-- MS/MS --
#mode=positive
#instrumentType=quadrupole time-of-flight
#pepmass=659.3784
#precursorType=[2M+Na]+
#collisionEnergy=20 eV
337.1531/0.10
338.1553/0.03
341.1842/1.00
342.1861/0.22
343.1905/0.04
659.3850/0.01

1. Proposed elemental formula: C18H26N2O3
